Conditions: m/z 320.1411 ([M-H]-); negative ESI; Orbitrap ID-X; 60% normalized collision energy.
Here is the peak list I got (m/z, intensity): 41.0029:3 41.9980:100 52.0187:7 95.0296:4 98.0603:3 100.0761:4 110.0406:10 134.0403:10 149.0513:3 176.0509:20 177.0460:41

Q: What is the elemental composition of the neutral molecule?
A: C16H20FN3O3
Q: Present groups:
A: lactam, alcohol, urea, benzene ring, piperidine, aryl fluoride
Q: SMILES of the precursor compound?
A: OC1CCN(C(=O)NC2CC(=O)N(c3cccc(F)c3)C2)CC1
